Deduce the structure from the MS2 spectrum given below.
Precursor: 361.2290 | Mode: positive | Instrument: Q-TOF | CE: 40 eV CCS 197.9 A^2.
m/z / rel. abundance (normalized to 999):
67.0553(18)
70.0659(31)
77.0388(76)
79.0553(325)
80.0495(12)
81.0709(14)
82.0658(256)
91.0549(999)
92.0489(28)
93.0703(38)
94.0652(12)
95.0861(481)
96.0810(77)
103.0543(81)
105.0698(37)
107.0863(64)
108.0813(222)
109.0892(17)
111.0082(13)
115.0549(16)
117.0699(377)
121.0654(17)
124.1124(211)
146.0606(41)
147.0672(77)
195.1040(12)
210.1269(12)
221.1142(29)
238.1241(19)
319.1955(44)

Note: [M+H-H2O]+ assumed; M = 361.2290 + 17.0033 = 378.2323 Da.
Entry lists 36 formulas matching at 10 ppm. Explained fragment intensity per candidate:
C21H31FN2O3 +1.1 ppm, 99%
C24H30N2O2 +4.1 ppm, 99%
C21H34N2O2S -4.8 ppm, 98%
C17H27FN8O +8.2 ppm, 98%
Tied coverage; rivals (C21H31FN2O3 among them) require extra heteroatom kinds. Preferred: C24H30N2O2, +4.1 ppm, RDBE 11.
Subformula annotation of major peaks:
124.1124 C8H14N+, loss of C16H15NO
117.0699 C9H9+, loss of C15H20N2O
108.0813 C7H10N+, loss of C17H19NO
95.0861 C7H11+, loss of C17H18N2O
91.0549 C7H7+, loss of C17H22N2O; benzyl/tropylium
82.0658 C5H8N+, loss of C19H21NO
79.0553 C6H7+, loss of C18H22N2O
For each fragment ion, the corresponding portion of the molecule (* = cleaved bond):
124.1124 *N1CCC(*)(C2CC2)CC1
91.0549 *Cc1ccccc1
Note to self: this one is O=C(NCC(Cc1ccccc1)c1ccccc1)N1CCC(O)(C2CC2)CC1, C24H30N2O2.
